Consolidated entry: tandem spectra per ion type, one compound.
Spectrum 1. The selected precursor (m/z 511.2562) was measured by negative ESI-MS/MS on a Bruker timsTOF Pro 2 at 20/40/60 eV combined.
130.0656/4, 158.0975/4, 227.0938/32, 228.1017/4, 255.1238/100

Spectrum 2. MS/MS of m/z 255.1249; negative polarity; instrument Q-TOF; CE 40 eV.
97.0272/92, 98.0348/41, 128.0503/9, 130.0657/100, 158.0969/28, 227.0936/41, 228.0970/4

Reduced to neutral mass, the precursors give 256.1317 from 511.2562 as [2M-H]-, 256.1322 from 255.1249 as [M-H]-.
1. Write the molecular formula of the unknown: C14H16N4O
2. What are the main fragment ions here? from the [M-H]- precursor, 227.0936 C12H11N4O-, 158.0969 C11H12N-, 130.0657 C9H8N-, 98.0348 C3H4N3O-, 97.0272 C3H3N3O-
3. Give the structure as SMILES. O=c1nc(CN2CC3(CCC3)c3ccccc32)[nH][nH]1
4. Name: 5-({1',2'-dihydrospiro[cyclobutane-1,3'-indol]-1'-yl}methyl)-2,3-dihydro-1H-1,2,4-triazol-3-one
